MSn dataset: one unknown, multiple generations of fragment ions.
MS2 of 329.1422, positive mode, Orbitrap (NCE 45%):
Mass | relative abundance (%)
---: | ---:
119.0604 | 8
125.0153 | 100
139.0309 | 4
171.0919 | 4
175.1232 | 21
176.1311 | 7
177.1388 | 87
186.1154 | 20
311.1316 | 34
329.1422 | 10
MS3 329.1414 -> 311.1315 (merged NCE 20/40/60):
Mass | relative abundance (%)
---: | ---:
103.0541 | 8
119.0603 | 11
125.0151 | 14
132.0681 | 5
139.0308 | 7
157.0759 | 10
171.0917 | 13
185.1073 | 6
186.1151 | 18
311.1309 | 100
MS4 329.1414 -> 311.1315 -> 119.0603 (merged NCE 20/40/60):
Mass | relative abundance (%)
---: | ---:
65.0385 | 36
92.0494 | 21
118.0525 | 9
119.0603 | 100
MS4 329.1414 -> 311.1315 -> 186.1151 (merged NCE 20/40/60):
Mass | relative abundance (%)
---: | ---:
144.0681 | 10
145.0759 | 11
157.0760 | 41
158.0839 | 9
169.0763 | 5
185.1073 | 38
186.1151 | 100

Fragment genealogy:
C19H22ClN2O+ -(H2O)-> C19H20ClN2+ -(C12H13Cl)-> C7H7N2+
C19H22ClN2O+ -(H2O)-> C19H20ClN2+ -(C7H6Cl)-> C12H14N2+
{"adduct": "[M+H]+", "formula": "C19H21ClN2O", "smiles": "Clc1ccc(CC(=O)Nc2ccccc2N2CCCCC2)cc1"}
